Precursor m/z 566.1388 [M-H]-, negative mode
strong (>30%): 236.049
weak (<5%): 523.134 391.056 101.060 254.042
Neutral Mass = 567.1458
Formula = C23H29N5O8S2
Fragments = 523.134 C22H27N4O7S2-; 391.056 C16H15N4O4S2-; 254.042 C10H12N3OS2-
Neutral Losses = CHNO (isocyanic acid) to 523.134
Rdbe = 12
Smiles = CCC=C(C(=O)NC1C(=O)N2C(C(=O)OCOC(=O)C(C)(C)C)=C(COC(N)=O)CSC12)c1csc(N)n1
Name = Cefcapene pivoxil
Instrument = Orbitrap ID-X
Collision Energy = NCE 15%
